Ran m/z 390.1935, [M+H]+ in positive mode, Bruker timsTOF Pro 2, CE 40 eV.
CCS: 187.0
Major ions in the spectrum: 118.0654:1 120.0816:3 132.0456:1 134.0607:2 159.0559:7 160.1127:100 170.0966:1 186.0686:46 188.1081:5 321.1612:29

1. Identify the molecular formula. C22H23N5O2
2. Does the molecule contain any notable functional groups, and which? amide, lactam, benzene ring
3. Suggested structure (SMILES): C1(=O)C(NC(=O)c2ccccc2Cn2cncn2)CCCN1c1ccc(C)cc1
4. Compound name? N-[1-(4-methylphenyl)-2-oxopiperidin-3-yl]-2-[(1H-1,2,4-triazol-1-yl)methyl]benzamide
